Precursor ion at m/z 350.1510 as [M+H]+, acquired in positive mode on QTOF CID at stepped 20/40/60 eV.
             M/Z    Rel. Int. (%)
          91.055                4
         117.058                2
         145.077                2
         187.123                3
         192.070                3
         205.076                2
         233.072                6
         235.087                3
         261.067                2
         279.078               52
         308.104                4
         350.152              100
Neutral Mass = 349.1426
Precursor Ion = C20H20N3O3+
Fragments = 308.104 C17H14N3O3+, 279.078 C16H11N2O3+, 235.087 C15H11N2O+, 233.072 C15H9N2O+, 91.055 C7H7+
Neutral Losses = C4H9N (pyrrolidine) to 279.078
Formula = C20H19N3O3
Rdbe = 13
Groups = carboxylic acid; aniline nitrogen; benzene ring; pyrrolidine; pyrimidine
Smiles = Cc1cccc(-n2c(N3CCCC3)nc3cc(C(=O)O)ccc3c2=O)c1
